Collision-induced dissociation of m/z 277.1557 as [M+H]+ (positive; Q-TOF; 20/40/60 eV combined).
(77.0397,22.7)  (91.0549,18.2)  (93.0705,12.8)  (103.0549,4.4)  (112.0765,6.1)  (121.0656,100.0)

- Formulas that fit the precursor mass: C15H20N2O3 (+3.7 ppm), C10H21ClN6O (+6.8 ppm), C10H20F4N2O2 (+8.4 ppm), C12H24N2O3S (-8.5 ppm), C10H18F2N6O (-9.4 ppm); 14 CHNOPSFCl formulas within 10 ppm
- Best-fit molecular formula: C15H20N2O3
- Annotate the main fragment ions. 121.0656 C8H9O+, 91.0549 C7H7+, 77.0397 C6H5+
- Functional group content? amide, lactam, furan
- Suggested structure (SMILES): CC1(C(=O)N2CCCc3occc3C2)CCC(=O)NC1
